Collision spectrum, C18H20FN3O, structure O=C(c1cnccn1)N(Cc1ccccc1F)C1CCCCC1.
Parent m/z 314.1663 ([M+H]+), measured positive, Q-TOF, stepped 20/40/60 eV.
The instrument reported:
314.167:4[C18H21FN3O+] 232.089:9[C12H11FN3O+] 109.046:100[C7H6F+] 83.030:6
